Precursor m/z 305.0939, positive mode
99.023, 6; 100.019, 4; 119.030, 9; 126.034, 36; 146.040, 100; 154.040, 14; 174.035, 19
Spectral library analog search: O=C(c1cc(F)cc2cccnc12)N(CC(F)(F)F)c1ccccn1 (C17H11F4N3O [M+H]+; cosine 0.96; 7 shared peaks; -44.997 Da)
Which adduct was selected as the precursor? [M+H]+
Which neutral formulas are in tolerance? C10H17ClN6OS (-2.3 ppm), C15H13FN2O4 (+2.3 ppm), C15H13F5O (-6.7 ppm), C10H19F2O6P (-6.9 ppm), C8H16N8OS2 (-7.3 ppm); 61 CHNOPSFCl formulas within 10 ppm
Which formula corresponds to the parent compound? C15H13FN2O4
Label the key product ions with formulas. 174.035 C10H5FNO+; 146.040 C9H5FN+; 126.034 C9H4N+
Which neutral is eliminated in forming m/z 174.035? C5H9NO3
Name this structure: 4-(6-fluoroquinoline-8-carbonyl)morpholine-3-carboxylic acid
Enter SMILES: c12cccnc1c(C(=O)N1CCOCC1C(=O)O)cc(F)c2
MS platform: Bruker timsTOF Pro 2
Energy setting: 60 eV
CCS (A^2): 162.6
